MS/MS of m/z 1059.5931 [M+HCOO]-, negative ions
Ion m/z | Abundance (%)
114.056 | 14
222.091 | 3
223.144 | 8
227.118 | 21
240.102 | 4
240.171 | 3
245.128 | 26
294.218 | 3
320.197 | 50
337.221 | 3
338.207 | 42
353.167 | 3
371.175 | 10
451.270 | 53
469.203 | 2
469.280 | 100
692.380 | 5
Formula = C58H78N8O8
Fragments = 320.197 C17H26N3O3-; 240.171 C12H22N3O2-
Groups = amide; secondary amine; benzene ring; pyrrolidine; alkyne
Smiles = CNC(C)C(=O)NC(C(=O)N1CCCC1C(=O)NC1c2ccccc2CC1OCC#CC#CCOC1Cc2ccccc2C1NC(=O)C1CCCN1C(=O)C(NC(=O)C(C)NC)C1CCCCC1)C1CCCCC1
Instrument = Orbitrap ID-X
Collision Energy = NCE 20%
